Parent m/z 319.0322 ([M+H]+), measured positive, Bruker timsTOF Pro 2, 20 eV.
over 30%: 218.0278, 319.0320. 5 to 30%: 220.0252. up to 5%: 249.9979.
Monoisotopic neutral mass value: 318.0245. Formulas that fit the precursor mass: C13H10N4O2S2 (+1.3 ppm), C10H6ClF3N6O (+1.7 ppm), C8H11ClF3N4O2P (-3.5 ppm), C15H8ClF5 (+4.6 ppm), C9H10N4O7S (-6.6 ppm); 93 CHNOPSFCl formulas within 10 ppm. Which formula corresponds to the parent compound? C13H10N4O2S2. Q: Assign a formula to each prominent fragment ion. 218.0278 C11H8NO2S+. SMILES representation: c1nnc(SCc2csc(-c3ccc4c(c3)OCO4)n2)[nH]1.
